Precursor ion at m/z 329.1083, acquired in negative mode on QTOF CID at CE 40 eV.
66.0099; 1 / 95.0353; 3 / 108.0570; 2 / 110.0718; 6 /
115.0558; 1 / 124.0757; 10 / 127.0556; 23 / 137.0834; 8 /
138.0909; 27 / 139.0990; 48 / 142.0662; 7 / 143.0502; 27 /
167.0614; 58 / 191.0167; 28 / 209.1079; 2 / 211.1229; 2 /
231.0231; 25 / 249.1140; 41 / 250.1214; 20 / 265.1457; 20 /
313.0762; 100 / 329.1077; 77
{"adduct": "[M-H]-", "candidate_formulas": "C17H24Cl2O2 (+0.7 ppm), C16H18N4O2S (+1.6 ppm), C14H23N2O3PS (-3.4 ppm), C11H18F4N4OS (+5.5 ppm), C20H20ClFO (-9.4 ppm); 66 CHNOPSFCl formulas within 10 ppm", "formula": "C16H18N4O2S", "rdbe": "10", "smiles": "CC(C)c1nc(NS(=O)(=O)c2ccc3ccccc3c2)n(C)n1"}
